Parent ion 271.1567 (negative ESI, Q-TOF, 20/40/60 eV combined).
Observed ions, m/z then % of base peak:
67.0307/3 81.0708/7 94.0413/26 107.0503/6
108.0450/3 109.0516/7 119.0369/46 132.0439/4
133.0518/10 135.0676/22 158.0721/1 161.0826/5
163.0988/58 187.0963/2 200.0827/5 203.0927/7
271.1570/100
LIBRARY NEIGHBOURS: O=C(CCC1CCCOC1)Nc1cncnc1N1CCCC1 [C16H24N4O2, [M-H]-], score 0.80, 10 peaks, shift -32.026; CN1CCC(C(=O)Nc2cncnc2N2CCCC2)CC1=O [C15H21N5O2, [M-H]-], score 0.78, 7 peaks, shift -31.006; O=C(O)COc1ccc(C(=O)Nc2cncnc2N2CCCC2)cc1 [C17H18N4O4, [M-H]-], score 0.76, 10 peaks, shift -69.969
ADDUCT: [M-H]-
NEUTRAL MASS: 272.1637
FORMULA: C15H20N4O
RDBE: 8
SMILES: C#CCCCCC(=O)Nc1cncnc1N1CCCC1
